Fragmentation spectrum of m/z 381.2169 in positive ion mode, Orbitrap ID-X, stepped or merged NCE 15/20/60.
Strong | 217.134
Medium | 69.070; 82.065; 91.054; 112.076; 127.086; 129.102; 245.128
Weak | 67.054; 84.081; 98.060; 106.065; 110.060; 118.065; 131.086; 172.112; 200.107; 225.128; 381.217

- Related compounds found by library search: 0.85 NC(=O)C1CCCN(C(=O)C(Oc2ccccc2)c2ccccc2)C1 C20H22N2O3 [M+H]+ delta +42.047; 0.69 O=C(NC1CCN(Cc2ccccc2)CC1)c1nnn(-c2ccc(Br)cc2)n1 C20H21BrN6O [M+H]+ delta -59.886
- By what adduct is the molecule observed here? [M+H]+
- Based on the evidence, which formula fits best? C23H28N2O3
- Composition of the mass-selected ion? C23H29N2O3+
- Major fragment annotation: 245.128 C14H17N2O2+, 217.134 C13H17N2O+, 129.102 C6H13N2O+, 127.086 C6H11N2O+, 112.076 C6H10NO+, 91.054 C7H7+, 82.065 C5H8N+, 69.070 C5H9+
- Hallmark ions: 91.054 = benzyl/tropylium
- Notes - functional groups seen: amide; benzene ring; piperidine
- Which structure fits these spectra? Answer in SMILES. CC(C)c1cccc(OC(C(=O)N2CCC(C(N)=O)CC2)c2ccccc2)c1
